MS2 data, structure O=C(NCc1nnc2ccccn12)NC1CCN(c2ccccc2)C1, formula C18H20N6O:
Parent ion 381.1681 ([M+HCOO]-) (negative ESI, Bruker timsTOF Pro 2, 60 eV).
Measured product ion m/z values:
mz: [118.041, 106.066, 91.031]
intensity: [100, 7, 14]
Ion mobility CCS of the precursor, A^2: 193.9
